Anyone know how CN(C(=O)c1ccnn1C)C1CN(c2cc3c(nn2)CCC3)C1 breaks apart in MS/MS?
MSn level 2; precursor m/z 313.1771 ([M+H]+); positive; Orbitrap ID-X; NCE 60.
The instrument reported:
#m/z	I (%)	ion
56.0492	3	C3H6N+
79.0538	2
92.0491	7
94.0647	3
95.0600	10	C5H7N2+
106.0283	5
109.0393	28	C5H5N2O+
119.0601	9	C7H7N2+
120.0678	2	C7H8N2+
121.0758	6	C7H9N2+
122.0710	11	C6H8N3+
133.0758	5	C8H9N2+
146.0711	13	C8H8N3+
147.0916	5	C9H11N2+
148.0867	19	C8H10N3+
160.0869	2	C9H10N3+
164.0927	3
172.0866	3	C10H10N3+
173.0948	3	C10H11N3+
174.1026	100	C10H12N3+
